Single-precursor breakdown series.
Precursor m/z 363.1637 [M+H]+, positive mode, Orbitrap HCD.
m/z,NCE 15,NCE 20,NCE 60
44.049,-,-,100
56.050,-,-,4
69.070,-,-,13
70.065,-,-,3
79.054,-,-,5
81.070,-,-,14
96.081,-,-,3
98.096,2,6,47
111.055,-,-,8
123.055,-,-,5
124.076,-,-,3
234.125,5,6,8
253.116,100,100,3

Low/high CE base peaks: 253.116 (C13H15F2N2O+) / 44.049 (C2H6N+).
Dominant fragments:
253.116 C13H15F2N2O+; 98.096 C6H12N+; 81.070 C6H9+; 69.070 C5H9+; 44.049 C2H6N+
So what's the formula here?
C18H20F2N4O2
Elucidated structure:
Cc1cnc(OCC2CCCN(C(=O)Nc3c(F)cccc3F)C2)nc1
